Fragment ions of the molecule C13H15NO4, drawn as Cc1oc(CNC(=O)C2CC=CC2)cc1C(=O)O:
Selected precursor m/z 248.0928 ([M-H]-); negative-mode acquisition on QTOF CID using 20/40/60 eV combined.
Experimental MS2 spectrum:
MID: m/z 248.0933 204.1025 108.0456 81.0211
HIGH: m/z 110.0607
